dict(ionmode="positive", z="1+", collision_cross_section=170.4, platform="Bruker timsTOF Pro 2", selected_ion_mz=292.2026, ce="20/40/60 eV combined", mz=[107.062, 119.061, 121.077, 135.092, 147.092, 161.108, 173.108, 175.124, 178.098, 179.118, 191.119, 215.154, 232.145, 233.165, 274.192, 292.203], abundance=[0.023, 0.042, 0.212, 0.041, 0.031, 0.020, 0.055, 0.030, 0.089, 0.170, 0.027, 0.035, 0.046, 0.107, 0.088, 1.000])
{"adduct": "[M+H]+", "neutral_mass": "291.1947", "precursor_ion": "C16H26N3O2+", "fragments": "274.192 C16H24N3O+; 233.165 C14H21N2O+; 178.098 C9H12N3O+; 173.108 C11H13N2+; 121.077 C7H9N2+", "neutral_losses": "H2O (water) to 274.192", "formula": "C16H25N3O2", "rdbe": "6", "groups": "amide, aniline nitrogen, pyridine", "smiles": "CCCOC1CCCN(c2ccnc(C(=O)NC)c2)CC1"}
